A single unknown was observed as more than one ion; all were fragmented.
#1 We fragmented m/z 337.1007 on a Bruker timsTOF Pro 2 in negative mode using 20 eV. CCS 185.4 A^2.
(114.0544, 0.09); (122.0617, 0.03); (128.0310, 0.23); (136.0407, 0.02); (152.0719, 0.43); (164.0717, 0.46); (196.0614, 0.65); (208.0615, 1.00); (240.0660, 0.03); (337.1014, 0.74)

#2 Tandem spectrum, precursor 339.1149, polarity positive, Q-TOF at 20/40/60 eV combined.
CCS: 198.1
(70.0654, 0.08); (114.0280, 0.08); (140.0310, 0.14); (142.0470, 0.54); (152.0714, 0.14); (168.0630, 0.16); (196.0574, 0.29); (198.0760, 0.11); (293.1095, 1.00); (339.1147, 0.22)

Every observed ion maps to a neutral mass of 338.1080 from 337.1007 as [M-H]-; 338.1076 from 339.1149 as [M+H]+.
Formula: C16H16F2N2O4
Fragments: from the [M-H]- precursor, 208.0615 C10H10NO4-, 196.0614 C9H10NO4-, 164.0717 C9H10NO2-, 152.0719 C8H10NO2-, 128.0310 C6H4F2N-
Smiles: O=C(NC1(C(=O)O)CCC1)C1CC(=O)N(c2cc(F)cc(F)c2)C1
